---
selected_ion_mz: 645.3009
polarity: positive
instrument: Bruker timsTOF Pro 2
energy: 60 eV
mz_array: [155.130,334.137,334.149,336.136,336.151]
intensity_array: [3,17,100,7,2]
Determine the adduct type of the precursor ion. [2M+Na]+. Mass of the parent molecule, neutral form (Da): 311.1555. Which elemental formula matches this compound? C16H25NO3S. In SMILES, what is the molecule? COc1cc(C)cc(C)c1S(=O)(=O)N1CC(C)CC(C)C1. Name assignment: 1-(2-methoxy-4,6-dimethylbenzenesulfonyl)-3,5-dimethylpiperidine.
